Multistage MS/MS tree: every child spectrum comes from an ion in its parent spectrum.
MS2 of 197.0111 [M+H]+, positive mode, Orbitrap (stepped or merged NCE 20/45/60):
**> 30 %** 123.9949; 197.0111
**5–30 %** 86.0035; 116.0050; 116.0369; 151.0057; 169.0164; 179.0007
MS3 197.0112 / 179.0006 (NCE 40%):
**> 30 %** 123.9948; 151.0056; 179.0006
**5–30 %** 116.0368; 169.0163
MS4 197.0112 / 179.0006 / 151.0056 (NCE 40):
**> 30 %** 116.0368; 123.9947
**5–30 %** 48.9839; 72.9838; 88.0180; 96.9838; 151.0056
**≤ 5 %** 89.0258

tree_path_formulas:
C8H6ClN2O2+, minus H2O gives C8H4ClN2O+, minus CO gives C7H4ClN2+
{"formula": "C8H5ClN2O2", "smiles": "O=C(O)c1ncn2cc(Cl)ccc12"}
